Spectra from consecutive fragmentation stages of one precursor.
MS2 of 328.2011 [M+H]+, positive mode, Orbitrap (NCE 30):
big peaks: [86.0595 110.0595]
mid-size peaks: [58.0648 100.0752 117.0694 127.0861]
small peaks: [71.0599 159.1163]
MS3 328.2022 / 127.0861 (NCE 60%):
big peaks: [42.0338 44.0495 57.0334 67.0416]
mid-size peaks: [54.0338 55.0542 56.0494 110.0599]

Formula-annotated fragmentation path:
C19H26N3O2+, minus C13H15NO gives C6H11N2O+
{"formula": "C19H25N3O2", "smiles": "CCc1onc(C)c1NC(=O)NCC1CCc2ccccc2CC1"}
